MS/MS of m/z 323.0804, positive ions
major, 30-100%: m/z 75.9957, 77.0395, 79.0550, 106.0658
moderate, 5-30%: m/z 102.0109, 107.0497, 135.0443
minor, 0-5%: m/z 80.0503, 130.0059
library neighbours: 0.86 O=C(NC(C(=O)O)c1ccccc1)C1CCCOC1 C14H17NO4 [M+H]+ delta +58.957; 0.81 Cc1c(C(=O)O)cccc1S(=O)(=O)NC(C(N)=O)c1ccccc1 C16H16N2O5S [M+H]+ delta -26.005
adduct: [M+H]+
neutral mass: 322.0720
candidate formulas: C10H12F2N4O6 (+2.0 ppm), C15H15ClN2O4 (+3.4 ppm), C14H10N8S (-5.6 ppm); 85 CHNOPSFCl formulas within 10 ppm
formula: C15H15ClN2O4
fragments: 135.0443 C8H7O2+; 130.0059 C5H5ClNO+; 107.0497 C7H7O+; 106.0658 C7H8N+; 102.0109 C4H5ClN+; 79.0550 C6H7+; 77.0395 C6H5+; 75.9957 C2H3ClN+
name: (2S)-2-[3-(5-chloro-3-methyl-1,2-oxazol-4-yl)propanamido]-2-phenylacetic acid
smiles: Cc1noc(Cl)c1CCC(=O)NC(C(=O)O)c1ccccc1
instrument: Bruker timsTOF Pro 2
collision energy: 60 eV
